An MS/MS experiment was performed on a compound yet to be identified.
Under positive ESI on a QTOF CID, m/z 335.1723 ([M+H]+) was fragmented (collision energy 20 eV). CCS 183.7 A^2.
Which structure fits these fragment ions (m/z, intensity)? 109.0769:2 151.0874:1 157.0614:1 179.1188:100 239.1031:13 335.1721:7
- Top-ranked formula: C16H22N4O4
- Elucidated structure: CCn1cc(C2OCCCC2NC(=O)c2cc(COC)on2)cn1
- Identity: N-[(2R,3S)-2-(1-ethyl-1H-pyrazol-4-yl)oxan-3-yl]-5-(methoxymethyl)-1,2-oxazole-3-carboxamide
